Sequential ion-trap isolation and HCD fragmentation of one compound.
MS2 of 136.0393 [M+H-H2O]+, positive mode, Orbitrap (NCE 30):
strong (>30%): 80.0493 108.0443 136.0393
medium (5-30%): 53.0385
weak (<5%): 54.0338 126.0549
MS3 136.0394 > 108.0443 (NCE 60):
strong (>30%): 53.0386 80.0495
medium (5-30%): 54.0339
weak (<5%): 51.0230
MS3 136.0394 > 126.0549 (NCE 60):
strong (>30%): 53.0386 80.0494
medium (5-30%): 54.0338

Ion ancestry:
C7H6NO2+ -(CO)-> C6H6NO+
formula: C7H7NO3
class: Benzoic acids and derivatives
smiles: Nc1c(O)cccc1C(=O)O
name: 2-Amino-3-hydroxybenzoic acid
